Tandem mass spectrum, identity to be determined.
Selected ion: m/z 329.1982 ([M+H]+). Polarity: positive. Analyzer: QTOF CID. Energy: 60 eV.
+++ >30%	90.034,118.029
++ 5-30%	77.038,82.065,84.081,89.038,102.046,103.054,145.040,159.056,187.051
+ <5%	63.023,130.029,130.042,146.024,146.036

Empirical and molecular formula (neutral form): C18H24N4O2. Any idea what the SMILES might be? CCCN(C(=O)c1ccc(-c2nnc(C)o2)cc1)C1CCN(C)C1.
